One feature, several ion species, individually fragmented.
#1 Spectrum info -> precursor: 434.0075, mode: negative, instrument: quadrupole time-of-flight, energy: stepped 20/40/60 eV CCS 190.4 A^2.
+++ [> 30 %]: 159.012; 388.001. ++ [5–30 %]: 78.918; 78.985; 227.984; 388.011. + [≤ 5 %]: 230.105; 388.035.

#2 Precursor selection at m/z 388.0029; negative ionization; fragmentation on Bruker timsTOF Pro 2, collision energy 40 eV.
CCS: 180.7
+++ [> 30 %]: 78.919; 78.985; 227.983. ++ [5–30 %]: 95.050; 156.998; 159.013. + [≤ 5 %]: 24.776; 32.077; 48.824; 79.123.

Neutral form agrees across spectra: 389.0093 from 434.0075 as [M+HCOO]-; 389.0102 from 388.0029 as [M-H]-.
Formula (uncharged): C15H17BrFNO3S
Main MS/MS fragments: from the [M+HCOO]- precursor, 388.001 C15H16BrFNO3S-; 227.984 C9H8BrFN-; 159.012 C6H7O3S-; 78.985 CH3O2S-; 78.918 Br-
Structure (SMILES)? O=C(CC1CCS(=O)(=O)C1)N1CCCc2c(F)cc(Br)cc21
